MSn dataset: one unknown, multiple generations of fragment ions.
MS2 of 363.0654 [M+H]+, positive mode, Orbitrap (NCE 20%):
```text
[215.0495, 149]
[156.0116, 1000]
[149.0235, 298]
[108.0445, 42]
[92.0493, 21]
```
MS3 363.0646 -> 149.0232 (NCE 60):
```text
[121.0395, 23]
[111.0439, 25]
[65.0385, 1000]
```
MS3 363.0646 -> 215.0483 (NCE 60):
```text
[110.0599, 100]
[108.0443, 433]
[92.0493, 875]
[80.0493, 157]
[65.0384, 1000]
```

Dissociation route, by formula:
C16H15N2O6S+ -(C8H10N2O3S)-> C8H5O3+
C16H15N2O6S+ -(C8H4O3)-> C8H11N2O3S+
{"formula": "C16H14N2O6S", "smiles": "CC(=O)NS(=O)(=O)c1ccc(NC(=O)c2ccccc2C(=O)O)cc1", "name": "Phthalylsulfacetamide"}
